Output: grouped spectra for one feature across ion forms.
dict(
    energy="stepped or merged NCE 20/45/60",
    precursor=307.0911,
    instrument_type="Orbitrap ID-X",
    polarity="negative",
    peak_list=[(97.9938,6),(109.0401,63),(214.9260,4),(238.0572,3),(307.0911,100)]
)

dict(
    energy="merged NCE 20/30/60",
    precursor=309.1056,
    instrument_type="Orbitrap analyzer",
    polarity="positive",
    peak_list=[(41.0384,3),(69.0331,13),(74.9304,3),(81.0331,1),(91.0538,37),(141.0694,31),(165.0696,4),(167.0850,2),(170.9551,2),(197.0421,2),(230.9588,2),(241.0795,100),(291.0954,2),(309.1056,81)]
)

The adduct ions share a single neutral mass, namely 308.0984 from 307.0911 as [M-H]-, 308.0983 from 309.1056 as [M+H]+.
{"formula": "C18H16N2OS", "fragments": "from the [M+H]+ precursor, 241.0795 C14H13N2S+, 141.0694 C11H9+, 91.0538 C7H7+, 69.0331 C4H5O+", "smiles": "O=C(Nc1ncc(Cc2cccc3ccccc23)s1)C1CC1"}
